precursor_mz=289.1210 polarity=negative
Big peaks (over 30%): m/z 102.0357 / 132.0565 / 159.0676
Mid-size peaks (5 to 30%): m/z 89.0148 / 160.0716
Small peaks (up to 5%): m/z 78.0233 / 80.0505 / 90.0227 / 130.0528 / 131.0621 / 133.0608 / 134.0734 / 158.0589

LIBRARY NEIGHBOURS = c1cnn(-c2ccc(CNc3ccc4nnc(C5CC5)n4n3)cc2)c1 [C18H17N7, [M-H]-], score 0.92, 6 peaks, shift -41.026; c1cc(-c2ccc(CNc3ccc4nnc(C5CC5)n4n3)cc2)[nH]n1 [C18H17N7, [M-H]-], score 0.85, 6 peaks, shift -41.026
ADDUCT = [M-H]-
CANDIDATE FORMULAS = C16H14N6 (+1.0 ppm), C13H23FN2S2 (-1.4 ppm), C11H20FN4O2P (-8.7 ppm); 27 CHNOPSFCl formulas within 10 ppm
FORMULA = C16H14N6
FRAGMENTS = 159.0676 C8H7N4-, 102.0357 C7H4N-
SMILES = N#Cc1ccc(CNc2ccc3nnc(C4CC4)n3n2)cc1
NAME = 4-[({3-cyclopropyl-[1,2,4]triazolo[4,3-b]pyridazin-6-yl}amino)methyl]benzonitrile
INSTRUMENT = Bruker timsTOF Pro 2
COLLISION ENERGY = 40 eV
CCS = 172.8
